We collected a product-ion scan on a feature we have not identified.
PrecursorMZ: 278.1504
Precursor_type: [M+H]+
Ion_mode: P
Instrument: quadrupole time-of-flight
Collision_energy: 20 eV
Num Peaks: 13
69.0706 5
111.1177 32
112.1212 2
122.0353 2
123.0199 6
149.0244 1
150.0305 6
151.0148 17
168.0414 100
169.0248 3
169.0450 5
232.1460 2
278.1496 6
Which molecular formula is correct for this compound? C14H19N3O3
Write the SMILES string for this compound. CC(NC(=O)c1cnc(C(=O)O)cn1)C1CCCCC1
Name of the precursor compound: 5-[(1-cyclohexylethyl)carbamoyl]pyrazine-2-carboxylic acid
